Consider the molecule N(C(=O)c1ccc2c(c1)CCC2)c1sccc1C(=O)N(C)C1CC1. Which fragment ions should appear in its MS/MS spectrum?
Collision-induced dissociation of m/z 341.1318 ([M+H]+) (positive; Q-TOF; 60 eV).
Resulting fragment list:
| m/z | интенсивность % |
| ----- | ----- |
| 145.0654 | 100 |
| 117.0704 | 73 |
| 115.0547 | 53 |
| 91.0546 | 19 |
